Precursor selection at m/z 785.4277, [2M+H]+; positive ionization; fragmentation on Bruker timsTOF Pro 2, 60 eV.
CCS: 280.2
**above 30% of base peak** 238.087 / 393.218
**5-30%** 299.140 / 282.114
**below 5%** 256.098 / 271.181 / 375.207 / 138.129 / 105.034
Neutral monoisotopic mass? 392.2100
Formula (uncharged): C24H28N2O3
Which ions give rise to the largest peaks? 393.218 C24H29N2O3+; 299.140 C17H19N2O3+; 282.114 C17H16NO3+; 256.098 C15H14NO3+; 238.087 C15H12NO2+
Compound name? N-(2-methyl-5-{1-oxa-4-azaspiro[5.5]undecane-4-carbonyl}phenyl)benzamide
Give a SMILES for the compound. Cc1ccc(C(=O)N2CCOC3(CCCCC3)C2)cc1NC(=O)c1ccccc1
